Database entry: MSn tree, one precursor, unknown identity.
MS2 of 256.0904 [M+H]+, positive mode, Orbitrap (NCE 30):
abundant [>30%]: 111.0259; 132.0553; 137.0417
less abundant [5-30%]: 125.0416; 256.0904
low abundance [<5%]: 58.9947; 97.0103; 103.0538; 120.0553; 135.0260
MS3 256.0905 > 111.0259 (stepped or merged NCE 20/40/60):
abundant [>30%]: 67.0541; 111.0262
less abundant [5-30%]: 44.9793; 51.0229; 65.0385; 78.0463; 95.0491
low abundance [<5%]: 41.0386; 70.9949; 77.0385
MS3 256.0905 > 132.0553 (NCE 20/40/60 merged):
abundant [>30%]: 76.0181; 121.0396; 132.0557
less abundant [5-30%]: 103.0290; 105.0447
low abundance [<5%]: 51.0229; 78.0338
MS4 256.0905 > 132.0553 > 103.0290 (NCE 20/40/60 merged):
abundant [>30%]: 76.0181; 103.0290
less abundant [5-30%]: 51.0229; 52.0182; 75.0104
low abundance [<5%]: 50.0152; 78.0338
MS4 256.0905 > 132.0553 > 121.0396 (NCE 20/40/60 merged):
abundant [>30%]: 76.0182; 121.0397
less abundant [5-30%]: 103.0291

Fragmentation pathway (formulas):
C14H14N3S+ -(C8H7N3)-> C6H7S+
C14H14N3S+ -(C7H8S)-> C7H6N3+ -(CH3N)-> C6H3N2+
Which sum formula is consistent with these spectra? C14H13N3S. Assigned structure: N1(c2ccc(C#N)cn2)CCc2sccc2C1C.
